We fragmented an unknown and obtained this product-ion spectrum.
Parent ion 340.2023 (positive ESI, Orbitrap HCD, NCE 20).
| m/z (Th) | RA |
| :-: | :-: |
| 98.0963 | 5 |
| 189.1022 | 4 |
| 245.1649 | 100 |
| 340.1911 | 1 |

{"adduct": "[M+H]+", "fragments": "245.1649 C15H21N2O+, 189.1022 C11H13N2O+, 98.0963 C6H12N+", "formula": "C20H25N3O2", "rdbe": "10", "smiles": "Cc1cc(C)cc(NC(=O)N2CCCC(COc3ccncc3)C2)c1"}
